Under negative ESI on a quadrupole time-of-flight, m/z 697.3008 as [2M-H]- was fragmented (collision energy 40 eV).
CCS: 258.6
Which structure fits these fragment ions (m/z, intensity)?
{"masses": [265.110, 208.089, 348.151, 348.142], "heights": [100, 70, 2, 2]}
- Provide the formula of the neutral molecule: C19H19N5O2
- Which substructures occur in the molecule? amide, urea, benzene ring, imidazole
- Which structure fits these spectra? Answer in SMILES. c1(NC(=O)CNC(=O)NC2CC2)cccc(-c2nc3ccccc3[nH]2)c1
